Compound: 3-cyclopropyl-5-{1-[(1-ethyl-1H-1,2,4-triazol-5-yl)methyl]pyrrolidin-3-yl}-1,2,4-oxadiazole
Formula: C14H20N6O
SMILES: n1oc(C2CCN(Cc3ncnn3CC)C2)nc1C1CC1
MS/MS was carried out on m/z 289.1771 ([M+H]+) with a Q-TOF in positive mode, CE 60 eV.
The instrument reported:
tall [above 30% of base peak]: 82.066,95.061. medium [5-30%]: 67.042,70.041,80.050,83.050,110.061. short [below 5%]: 68.050,92.050,109.040,109.077,192.113.
Ion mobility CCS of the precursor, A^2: 166.5
